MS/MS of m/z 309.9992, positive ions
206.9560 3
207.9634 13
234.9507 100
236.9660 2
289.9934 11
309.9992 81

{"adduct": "[M+H]+", "neutral_mass": "308.9913", "formula": "C12H9BrFN3O", "precursor_ion": "C12H10BrFN3O+", "fragments": "289.9934 C12H9BrN3O+; 234.9507 C9H4BrN2O+; 207.9634 C8H5BrN2+", "groups": "amide, benzene ring, aryl bromide", "smiles": "O=C(NC1CC1F)c1cc(Br)c2nccnc2c1", "instrument": "Bruker timsTOF Pro 2", "collision_energy": "20 eV", "ccs": "161.5"}
